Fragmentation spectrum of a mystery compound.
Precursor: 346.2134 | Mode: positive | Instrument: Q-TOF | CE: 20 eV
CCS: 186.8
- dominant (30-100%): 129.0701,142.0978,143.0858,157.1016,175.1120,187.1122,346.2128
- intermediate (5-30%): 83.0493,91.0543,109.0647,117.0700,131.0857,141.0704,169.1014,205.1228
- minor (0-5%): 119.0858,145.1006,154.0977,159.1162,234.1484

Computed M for [M+H]+: 346.2134 - 1.0073 = 345.2061
27 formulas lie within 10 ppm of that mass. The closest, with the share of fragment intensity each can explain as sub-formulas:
C19H27N3O3 +2.6 ppm, 98%
C12H24FN9O2 +7.0 ppm, 69%
C24H27NO -9.1 ppm, 75%
Only C19H27N3O3 explains m/z 142.0978, assigning it to C6H12N3O+; C24H27NO does not.
Record: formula C19H27N3O3; mass accuracy +2.6 ppm; RDBE 8; chosen by fragment support.
Breaking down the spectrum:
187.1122 C13H15O+, loss of C6H13N3O2
175.1120 C12H15O+, loss of C7H13N3O2
157.1016 C12H13+, loss of C7H15N3O3
142.0978 C6H12N3O+, loss of C13H16O2
129.0701 C10H9+, loss of C9H19N3O3
Which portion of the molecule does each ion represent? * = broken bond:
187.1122 *CC1(C(*)c2ccccc2)CCOCC1
175.1120 *C(c1ccccc1)C1(*)CCOCC1
142.0978 *NCc1noc(CCC)n1
Conclusion: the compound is c1cccc(C(NCc2noc(CCC)n2)C2(CO)CCOCC2)c1, formula C19H27N3O3.
